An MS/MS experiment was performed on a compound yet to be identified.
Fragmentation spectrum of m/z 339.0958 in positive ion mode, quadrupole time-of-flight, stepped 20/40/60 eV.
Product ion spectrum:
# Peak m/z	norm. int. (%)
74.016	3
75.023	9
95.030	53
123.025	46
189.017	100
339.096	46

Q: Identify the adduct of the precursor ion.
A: [M+H]+
Q: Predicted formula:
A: C16H13F3N2O3
Q: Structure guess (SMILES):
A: CC1CN(C(=O)c2ccccc2OC(F)(F)F)c2cccnc2O1
Q: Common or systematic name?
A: 3-methyl-1-[2-(trifluoromethoxy)benzoyl]-1H,2H,3H-pyrido[2,3-b][1,4]oxazine
